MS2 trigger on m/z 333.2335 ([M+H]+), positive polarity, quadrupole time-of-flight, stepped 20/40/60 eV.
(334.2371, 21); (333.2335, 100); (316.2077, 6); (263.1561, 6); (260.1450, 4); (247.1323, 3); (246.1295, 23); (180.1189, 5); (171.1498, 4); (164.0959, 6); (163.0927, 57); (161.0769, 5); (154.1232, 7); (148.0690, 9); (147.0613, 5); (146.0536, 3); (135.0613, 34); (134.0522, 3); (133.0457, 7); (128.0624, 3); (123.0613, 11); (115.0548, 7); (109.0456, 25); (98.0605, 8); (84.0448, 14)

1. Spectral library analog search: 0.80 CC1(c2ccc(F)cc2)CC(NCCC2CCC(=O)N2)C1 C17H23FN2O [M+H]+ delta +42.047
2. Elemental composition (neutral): C20H29FN2O
3. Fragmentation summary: 246.1295 C15H17FNO+, 163.0927 C11H12F+, 135.0613 C9H8F+, 109.0456 C7H6F+, 84.0448 C4H6NO+
4. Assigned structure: CC1(c2ccc(F)cc2)CC(NC2CCC(=O)NC2C(C)(C)C)C1
5. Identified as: (5R,6S)-6-tert-butyl-5-{[3-(4-fluorophenyl)-3-methylcyclobutyl]amino}piperidin-2-one
